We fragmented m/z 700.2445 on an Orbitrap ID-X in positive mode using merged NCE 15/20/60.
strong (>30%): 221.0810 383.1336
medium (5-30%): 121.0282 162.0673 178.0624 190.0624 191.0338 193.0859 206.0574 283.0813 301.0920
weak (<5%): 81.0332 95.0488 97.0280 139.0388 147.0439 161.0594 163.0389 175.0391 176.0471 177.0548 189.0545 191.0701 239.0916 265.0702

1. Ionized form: [M+NH4]+
2. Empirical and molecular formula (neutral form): C31H38O17
3. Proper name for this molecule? Tenuifoliside A
4. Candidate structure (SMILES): COc1cc(C=CC(=O)OC2C(O)C(CO)OC2(CO)OC2OC(COC(=O)c3ccc(O)cc3)C(O)C(O)C2O)cc(OC)c1OC
